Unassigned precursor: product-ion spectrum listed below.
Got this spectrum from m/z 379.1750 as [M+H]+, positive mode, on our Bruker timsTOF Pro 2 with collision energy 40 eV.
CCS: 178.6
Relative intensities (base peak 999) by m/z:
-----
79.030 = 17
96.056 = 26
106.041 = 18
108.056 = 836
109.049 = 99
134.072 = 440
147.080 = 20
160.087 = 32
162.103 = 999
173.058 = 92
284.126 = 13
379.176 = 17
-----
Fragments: 173.058 C9H8F3+, 162.103 C9H12N3+, 160.087 C9H10N3+
Formula: C19H21F3N4O
Rdbe: 10
Smiles: O=C(CC(c1ccccc1)C(F)(F)F)NC1CCN(c2ncccn2)CC1
Name: 4,4,4-trifluoro-3-phenyl-N-[1-(pyrimidin-2-yl)piperidin-4-yl]butanamide
